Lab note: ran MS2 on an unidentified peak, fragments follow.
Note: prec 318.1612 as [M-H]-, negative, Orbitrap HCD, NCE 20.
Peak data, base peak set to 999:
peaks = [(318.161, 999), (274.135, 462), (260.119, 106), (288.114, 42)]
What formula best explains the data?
C20H21N3O
Compound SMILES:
C(c1c(C)[nH]c2ccccc12)c1nc2ccccc2n1CC(C)O
